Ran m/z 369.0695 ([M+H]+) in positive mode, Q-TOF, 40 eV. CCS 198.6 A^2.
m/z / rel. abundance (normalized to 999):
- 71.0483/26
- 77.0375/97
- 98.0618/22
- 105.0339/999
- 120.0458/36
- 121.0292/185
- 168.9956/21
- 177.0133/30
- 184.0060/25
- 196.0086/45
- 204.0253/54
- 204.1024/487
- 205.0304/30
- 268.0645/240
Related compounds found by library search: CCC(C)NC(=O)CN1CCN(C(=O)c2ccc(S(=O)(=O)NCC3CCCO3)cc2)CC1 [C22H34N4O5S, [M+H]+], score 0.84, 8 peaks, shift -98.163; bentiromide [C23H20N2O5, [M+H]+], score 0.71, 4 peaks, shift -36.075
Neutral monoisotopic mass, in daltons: 368.0613
Candidate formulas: C14H16N4O4S2 (+2.5 ppm), C17H13ClN6S (+3.1 ppm), C13H18ClFN2O5S (+3.6 ppm), C9H21ClN2O9S (-9.3 ppm); 178 CHNOPSFCl formulas within 10 ppm
Which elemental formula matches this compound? C14H16N4O4S2
What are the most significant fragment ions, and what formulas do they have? 268.0645 C12H14NO4S+; 105.0339 C7H5O+; 77.0375 C6H5+
Any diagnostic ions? 105.0339 = benzoyl, 77.0375 = phenyl
Equivalents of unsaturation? 9
Can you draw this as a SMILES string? O=C(Nc1nncs1)c1ccc(S(=O)(=O)NCC2CCCO2)cc1
Compound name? 4-{[(oxolan-2-yl)methyl]sulfamoyl}-N-(1,3,4-thiadiazol-2-yl)benzamide
